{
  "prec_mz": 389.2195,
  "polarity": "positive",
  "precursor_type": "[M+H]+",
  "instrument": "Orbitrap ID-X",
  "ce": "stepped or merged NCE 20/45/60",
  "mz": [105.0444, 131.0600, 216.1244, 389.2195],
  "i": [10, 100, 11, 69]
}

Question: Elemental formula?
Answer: C21H24N8
Question: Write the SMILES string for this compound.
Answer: Cc1cc(C)n(-c2cc(N3CCN(Cc4cn5ccccc5n4)CC3)ncn2)n1
Question: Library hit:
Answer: 4-(3,5-dimethyl-1H-pyrazol-1-yl)-6-[4-({imidazo[1,2-a]pyridin-2-yl}methyl)piperazin-1-yl]pyrimidine
